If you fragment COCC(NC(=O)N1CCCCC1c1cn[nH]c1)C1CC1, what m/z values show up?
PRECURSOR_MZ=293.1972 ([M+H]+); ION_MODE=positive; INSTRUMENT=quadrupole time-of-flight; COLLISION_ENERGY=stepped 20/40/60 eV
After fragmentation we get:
big peaks (over 30%): m/z 178.098 [C9H12N3O+]
mid-size peaks (5 to 30%): m/z 293.198 [C15H25N4O2+],81.046 [C4H5N2+],84.082 [C5H10N+],116.107 [C6H14NO+],107.061 [C6H7N2+],127.087 [C6H11N2O+],135.092 [C8H11N2+],133.077 [C8H9N2+],80.050 [C5H6N+],261.172 [C14H21N4O+],99.081 [C6H11O+]
small peaks (up to 5%): m/z 150.103 [C8H12N3+],195.125 [C9H15N4O+],135.056 [C7H7N2O+],82.066 [C5H8N+]
